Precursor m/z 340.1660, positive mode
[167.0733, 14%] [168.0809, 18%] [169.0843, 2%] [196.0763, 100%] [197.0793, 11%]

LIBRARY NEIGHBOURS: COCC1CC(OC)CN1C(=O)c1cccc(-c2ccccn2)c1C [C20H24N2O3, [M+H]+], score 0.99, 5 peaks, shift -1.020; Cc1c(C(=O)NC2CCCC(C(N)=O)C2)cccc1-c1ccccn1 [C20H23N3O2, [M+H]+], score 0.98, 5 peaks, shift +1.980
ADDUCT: [M+H]+
FORMULA: C19H21N3O3
FRAGMENTS: 196.0763 C13H10NO+; 168.0809 C12H10N+; 167.0733 C12H9N+
SMILES: COC1CC(C(N)=O)N(C(=O)c2cccc(-c3ccccn3)c2C)C1
INSTRUMENT: Bruker timsTOF Pro 2
COLLISION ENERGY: 40 eV
CCS: 175.8
